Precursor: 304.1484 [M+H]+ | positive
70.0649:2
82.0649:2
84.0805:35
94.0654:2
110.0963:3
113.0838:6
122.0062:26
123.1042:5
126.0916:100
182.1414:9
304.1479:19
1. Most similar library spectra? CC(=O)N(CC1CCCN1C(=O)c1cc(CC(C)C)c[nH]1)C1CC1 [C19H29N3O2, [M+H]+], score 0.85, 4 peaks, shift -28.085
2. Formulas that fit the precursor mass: C16H21N3OS (+1.9 ppm), C15H23ClFNO2 (+3.3 ppm), C12H21N3O6 (-6.3 ppm); 28 CHNOPSFCl formulas within 10 ppm
3. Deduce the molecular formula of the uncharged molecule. C16H21N3OS
4. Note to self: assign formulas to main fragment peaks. 126.0916 C7H12NO+, 122.0062 C6H4NS+, 84.0805 C5H10N+
5. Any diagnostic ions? 70.0649 = pyrrolinium (proline/pyrrolidine immonium)
6. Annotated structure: CC(=O)N(CC1CCCN1Cc1cc(C#N)cs1)C1CC1
7. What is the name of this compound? N-({1-[(4-cyanothiophen-2-yl)methyl]pyrrolidin-2-yl}methyl)-N-cyclopropylacetamide
8. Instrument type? Bruker timsTOF Pro 2
9. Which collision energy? 20/40/60 eV combined
10. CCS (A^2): 170.4
